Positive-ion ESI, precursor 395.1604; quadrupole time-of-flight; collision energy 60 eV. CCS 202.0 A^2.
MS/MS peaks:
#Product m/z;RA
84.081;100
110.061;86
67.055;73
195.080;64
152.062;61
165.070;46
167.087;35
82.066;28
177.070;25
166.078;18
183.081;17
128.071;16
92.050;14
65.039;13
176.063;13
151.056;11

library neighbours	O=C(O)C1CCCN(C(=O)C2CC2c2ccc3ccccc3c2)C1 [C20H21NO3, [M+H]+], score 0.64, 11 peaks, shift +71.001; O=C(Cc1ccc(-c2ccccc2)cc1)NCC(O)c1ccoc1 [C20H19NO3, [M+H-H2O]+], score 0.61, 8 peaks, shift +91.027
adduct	[M+H]+
candidate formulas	C28H20F2 (-0.5 ppm), C22H22N2O5 (+0.6 ppm), C18H18N8O3 (+7.5 ppm), C19H32Cl2O2S (+7.9 ppm); 137 CHNOPSFCl formulas within 10 ppm
formula	C22H22N2O5
groups	carboxylic acid, amide, benzene ring, piperidine
smiles	c1cc(-c2cccc(NC(=O)C(=O)N3CCC(C(=O)O)CC3)c2)cc2c1OCC2
